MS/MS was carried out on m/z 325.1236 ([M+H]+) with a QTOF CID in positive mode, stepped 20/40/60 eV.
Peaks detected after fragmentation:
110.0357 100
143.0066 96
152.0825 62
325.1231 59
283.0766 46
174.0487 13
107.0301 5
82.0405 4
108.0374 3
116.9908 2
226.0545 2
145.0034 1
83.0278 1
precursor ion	C15H19ClFN4O+
fragments	283.0766 C12H13ClFN4O+, 174.0487 C8H10ClFN+, 152.0825 C7H10N3O+, 143.0066 C7H5ClF+, 110.0357 C4H4N3O+
formula	C15H18ClFN4O
rdbe	8
groups	urea, benzene ring, pyrazole, aryl fluoride, aryl chloride
smiles	CC(C)n1cc(NC(=O)N(C)Cc2ccc(Cl)c(F)c2)cn1
name	1-[(4-chloro-3-fluorophenyl)methyl]-1-methyl-3-[1-(propan-2-yl)-1H-pyrazol-4-yl]urea
